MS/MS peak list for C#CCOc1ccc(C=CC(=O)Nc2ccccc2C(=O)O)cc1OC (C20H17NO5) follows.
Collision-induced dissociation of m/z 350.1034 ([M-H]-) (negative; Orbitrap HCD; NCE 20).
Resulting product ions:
136.0404 2 C7H6NO2-
162.0196 4 C8H4NO3-
187.0764 4 C12H11O2-
213.0554 2 C13H9O3-
238.0869 4 C15H12NO2-
239.0946 4 C15H13NO2-
266.0815 7 C16H12NO3-
311.0788 100 C17H13NO5-
350.1018 11 C20H16NO5-
